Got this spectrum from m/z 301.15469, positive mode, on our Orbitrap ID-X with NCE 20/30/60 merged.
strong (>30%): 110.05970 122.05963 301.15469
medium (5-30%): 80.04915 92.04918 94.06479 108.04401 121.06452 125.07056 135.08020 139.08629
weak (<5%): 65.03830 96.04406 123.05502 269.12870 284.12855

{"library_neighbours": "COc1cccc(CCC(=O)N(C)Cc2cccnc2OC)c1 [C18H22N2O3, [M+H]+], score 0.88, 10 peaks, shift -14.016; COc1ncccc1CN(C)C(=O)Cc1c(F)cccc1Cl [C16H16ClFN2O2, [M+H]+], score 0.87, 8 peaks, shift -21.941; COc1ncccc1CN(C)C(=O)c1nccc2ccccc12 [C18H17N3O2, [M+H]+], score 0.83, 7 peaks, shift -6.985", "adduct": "[M+H]+", "neutral_mass": "300.1474", "candidate_formulas": "C17H20N2O3 (+0.1 ppm), C10H20N8OS (-2.2 ppm), C14H21FN2O4 (-3.7 ppm); 15 CHNOPSFCl formulas within 5 ppm", "formula": "C17H20N2O3", "diagnostic_ions": "121.06452 = methoxybenzyl", "rdbe": "9", "smiles": "COc1ccc(CCC(=O)NCc2cccnc2OC)cc1", "name": "3-(4-methoxyphenyl)-N-[(2-methoxypyridin-3-yl)methyl]propanamide"}
